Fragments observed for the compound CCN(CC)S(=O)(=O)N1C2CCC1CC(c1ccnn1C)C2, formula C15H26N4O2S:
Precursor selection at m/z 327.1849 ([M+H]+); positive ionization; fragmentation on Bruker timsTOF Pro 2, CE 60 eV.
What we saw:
149.108 3
123.092 100
109.077 28
95.061 20
83.061 16
82.066 4
80.050 3
CCS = 177.1
